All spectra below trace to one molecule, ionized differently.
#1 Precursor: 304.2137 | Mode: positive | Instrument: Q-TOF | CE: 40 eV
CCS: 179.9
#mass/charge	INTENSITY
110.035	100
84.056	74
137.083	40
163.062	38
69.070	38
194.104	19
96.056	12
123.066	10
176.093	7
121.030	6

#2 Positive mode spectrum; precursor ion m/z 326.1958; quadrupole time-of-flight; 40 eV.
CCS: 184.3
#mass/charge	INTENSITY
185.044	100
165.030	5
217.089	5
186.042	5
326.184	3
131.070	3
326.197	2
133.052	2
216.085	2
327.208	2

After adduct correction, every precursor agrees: 303.2064 from 304.2137 as [M+H]+, 303.2066 from 326.1958 as [M+Na]+.
formula: C16H25N5O
fragments: from the [M+H]+ precursor, 163.062 C7H7N4O+; 137.083 C6H9N4+; 110.035 C4H4N3O+; 84.056 C3H6N3+; 69.070 C5H9+
smiles: CN(C(=O)Nc1ccn(CCC#N)n1)C1CCCCCCC1
